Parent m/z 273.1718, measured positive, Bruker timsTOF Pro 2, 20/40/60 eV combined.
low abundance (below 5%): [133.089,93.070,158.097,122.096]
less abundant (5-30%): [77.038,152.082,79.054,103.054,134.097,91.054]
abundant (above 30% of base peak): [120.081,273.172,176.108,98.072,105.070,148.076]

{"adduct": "[M+H]+", "formula": "C15H20N4O", "smiles": "c1(C)cc(C)ccc1NC(=O)CCn1nc(C)nc1C", "name": "3-(3,5-dimethyl-1H-1,2,4-triazol-1-yl)-N-(2,4-dimethylphenyl)propanamide"}
